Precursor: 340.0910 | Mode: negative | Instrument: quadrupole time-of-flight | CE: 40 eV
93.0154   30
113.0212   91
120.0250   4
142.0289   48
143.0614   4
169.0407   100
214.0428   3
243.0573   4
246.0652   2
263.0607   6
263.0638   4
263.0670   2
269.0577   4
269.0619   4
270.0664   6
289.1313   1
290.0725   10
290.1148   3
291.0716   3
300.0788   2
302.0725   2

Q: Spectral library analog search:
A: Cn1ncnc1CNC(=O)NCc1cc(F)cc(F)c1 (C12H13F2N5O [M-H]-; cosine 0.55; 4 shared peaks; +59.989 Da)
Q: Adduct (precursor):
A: [M-H]-
Q: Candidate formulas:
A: C12H18ClF6NO (+0.5 ppm), C18H13F2N3O2 (+2.0 ppm), C10H21Cl2N7S (+7.8 ppm), C23H13F2N (-9.8 ppm), C14H9F2N9 (+9.9 ppm); 82 CHNOPSFCl formulas within 10 ppm
Q: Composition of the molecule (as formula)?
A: C18H13F2N3O2
Q: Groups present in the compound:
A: alcohol; benzene ring; furan; pyrimidine; aryl fluoride
Q: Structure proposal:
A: OCC(Nc1ncnc2c1oc1ccccc12)c1c(F)cccc1F
